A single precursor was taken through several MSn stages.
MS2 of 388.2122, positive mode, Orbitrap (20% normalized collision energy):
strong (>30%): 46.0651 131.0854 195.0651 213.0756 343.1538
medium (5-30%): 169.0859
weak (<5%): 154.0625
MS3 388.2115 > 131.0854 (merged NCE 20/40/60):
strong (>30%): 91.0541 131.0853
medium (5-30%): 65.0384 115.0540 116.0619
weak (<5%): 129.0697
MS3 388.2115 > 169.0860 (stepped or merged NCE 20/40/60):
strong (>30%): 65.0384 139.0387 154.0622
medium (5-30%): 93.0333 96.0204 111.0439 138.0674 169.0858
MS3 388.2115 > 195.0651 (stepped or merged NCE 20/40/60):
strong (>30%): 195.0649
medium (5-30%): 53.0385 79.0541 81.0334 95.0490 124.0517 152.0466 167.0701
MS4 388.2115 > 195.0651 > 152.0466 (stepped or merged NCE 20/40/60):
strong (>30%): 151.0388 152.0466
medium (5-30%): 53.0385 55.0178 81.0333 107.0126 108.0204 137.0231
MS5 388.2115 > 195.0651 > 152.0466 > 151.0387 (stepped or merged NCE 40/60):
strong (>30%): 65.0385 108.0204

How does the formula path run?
C22H30NO5+ -(C12H19NO5)-> C10H11+
C22H30NO5+ -(C13H17NO2)-> C9H13O3+
C22H30NO5+ -(C12H19NO)-> C10H11O4+ -(C2H3O)-> C8H8O3+ -(H)-> C8H7O3+
ADDUCT: [M+H]+
FORMULA: C22H29NO5
CLASS: Benzoic acids and derivatives
SMILES: O(C)c1cc(C(=O)OCC(CC)(c2ccccc2)N(C)C)cc(OC)c1OC
